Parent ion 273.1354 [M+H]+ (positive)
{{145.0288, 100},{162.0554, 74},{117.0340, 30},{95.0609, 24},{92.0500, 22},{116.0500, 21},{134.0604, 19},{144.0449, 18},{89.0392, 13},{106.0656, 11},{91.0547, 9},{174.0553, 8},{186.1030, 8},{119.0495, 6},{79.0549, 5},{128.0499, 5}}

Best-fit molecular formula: C14H16N4O2
Note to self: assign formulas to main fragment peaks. 162.0554 C9H8NO2+; 145.0288 C9H5O2+; 117.0340 C8H5O+; 95.0609 C5H7N2+; 92.0500 C6H6N+
What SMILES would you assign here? CCc1[nH]ncc1NC(=O)c1cccc(C(N)=O)c1C
Which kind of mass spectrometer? Bruker timsTOF Pro 2
CE: 40 eV
Collision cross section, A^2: 175.9
